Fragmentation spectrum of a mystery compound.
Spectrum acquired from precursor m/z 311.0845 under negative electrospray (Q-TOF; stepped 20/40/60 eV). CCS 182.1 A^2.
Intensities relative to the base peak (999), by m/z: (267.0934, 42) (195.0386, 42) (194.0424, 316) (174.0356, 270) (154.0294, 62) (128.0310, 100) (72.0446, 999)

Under [M-H]-, neutral M equals 311.0845 + 1.0073 = 312.0918 Da.
Of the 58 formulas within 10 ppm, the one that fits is C14H14F2N2O4 (-1.2 ppm, RDBE 8).
Fragment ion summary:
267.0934 C13H13F2N2O2-, loss of carbon dioxide (CO2)
195.0386 C9H5F2N2O-, loss of C5H8O3
194.0424 C10H6F2NO-, loss of C4H7NO3
174.0356 C10H5FNO-, loss of C4H8FNO3
154.0294 C10H4NO-, loss of C4H9F2NO3
128.0310 C6H4F2N-, loss of C8H9NO4
72.0446 C3H6NO-, loss of C11H7F2NO3
The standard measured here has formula C14H14F2N2O4 and structure CC(C(=O)O)C(=O)NC1CC(=O)N(c2c(F)cccc2F)C1.
